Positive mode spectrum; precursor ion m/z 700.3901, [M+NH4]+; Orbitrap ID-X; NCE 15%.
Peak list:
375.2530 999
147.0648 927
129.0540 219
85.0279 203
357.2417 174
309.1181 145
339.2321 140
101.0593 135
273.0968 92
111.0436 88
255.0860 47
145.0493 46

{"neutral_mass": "682.3564", "fragments": "375.2530 C23H35O4+, 357.2417 C23H33O3+, 339.2321 C23H31O2+, 309.1181 C12H21O9+, 147.0648 C6H11O4+, 129.0540 C6H9O3+, 101.0593 C5H9O2+, 85.0279 C4H5O2+", "formula": "C35H54O13", "rdbe": "9", "smiles": "CC1OC(OC2CCC3(C)C(CCC4C3CCC3(C)C(C5=CC(=O)OC5)CCC43O)C2)C(OC2OC(CO)C(O)C(O)C2O)C(O)C1O"}
